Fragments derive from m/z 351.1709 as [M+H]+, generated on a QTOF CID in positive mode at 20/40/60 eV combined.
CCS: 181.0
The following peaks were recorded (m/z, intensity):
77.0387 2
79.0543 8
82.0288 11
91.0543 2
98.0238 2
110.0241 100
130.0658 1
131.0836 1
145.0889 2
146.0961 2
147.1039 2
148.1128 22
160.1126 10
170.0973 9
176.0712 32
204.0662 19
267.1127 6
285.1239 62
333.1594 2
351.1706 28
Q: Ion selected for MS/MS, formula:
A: C21H23N2O3+
Q: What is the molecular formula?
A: C21H22N2O3
Q: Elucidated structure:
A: O=C(CN1C(=O)C2C3C=CC(C3)C2C1=O)Nc1cccc2c1CCCC2
Q: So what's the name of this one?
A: 2-{3,5-dioxo-4-azatricyclo[5.2.1.0,2,6]dec-8-en-4-yl}-N-(5,6,7,8-tetrahydronaphthalen-1-yl)acetamide
